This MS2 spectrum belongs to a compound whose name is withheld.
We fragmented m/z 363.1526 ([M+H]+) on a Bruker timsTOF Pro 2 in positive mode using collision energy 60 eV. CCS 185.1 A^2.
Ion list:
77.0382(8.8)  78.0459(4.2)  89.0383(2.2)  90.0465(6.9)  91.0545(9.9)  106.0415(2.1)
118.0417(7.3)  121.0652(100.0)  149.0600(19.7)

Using [M+H]+, the arithmetic 363.1526 - 1.0073 gives 362.1453 Da for M.
Candidates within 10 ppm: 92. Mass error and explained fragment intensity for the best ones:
C14H18N8O4 +0.6 ppm, 100%
C19H20F2N2O3 +3.1 ppm, 100%
C13H22N4O8 +4.3 ppm, 100%
Fragment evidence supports C19H20F2N2O3 and C14H18N8O4 equally; accepted formula C19H20F2N2O3 at +3.1 ppm with RDBE 10.
Can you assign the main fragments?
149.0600 C9H9O2+, loss of C10H12F2N2O
121.0652 C8H9O+, loss of C11H12F2N2O2
118.0417 C8H6O+, loss of C11H15F2N2O2
91.0545 C7H7+, loss of C12H14F2N2O3; benzyl/tropylium
90.0465 C7H6+, loss of C12H15F2N2O3
78.0459 C6H6+, loss of C13H15F2N2O3
77.0382 C6H5+, loss of C13H16F2N2O3; phenyl
Structure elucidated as CCN(CC(=O)Nc1c(F)cccc1F)Cc1ccc(C(=O)OC)cc1; its formula is C19H20F2N2O3.
